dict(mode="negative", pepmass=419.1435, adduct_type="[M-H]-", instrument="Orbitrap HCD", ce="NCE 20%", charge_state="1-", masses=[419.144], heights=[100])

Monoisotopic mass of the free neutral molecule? 420.1508
Formula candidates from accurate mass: C24H24N2O3S (0.0 ppm), C16H32Cl2FN2O3P (-0.9 ppm), C12H25FN4O11 (+0.9 ppm), C11H23F3N8O4S (-1.7 ppm), C16H28F3O7P (-4.0 ppm); 94 CHNOPSFCl formulas within 5 ppm
Elemental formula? C24H24N2O3S
